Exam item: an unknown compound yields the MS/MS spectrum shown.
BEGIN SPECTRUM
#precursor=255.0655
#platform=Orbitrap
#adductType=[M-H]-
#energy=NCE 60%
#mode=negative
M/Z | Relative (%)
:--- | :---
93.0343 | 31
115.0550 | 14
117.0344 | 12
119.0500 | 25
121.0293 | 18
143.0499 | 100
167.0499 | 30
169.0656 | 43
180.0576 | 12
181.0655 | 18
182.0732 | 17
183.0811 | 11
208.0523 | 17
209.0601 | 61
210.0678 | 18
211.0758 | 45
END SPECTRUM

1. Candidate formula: C15H12O4
2. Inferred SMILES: O=C1OC(c2ccc(O)cc2)Cc2cccc(O)c21
3. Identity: Hydrangenol
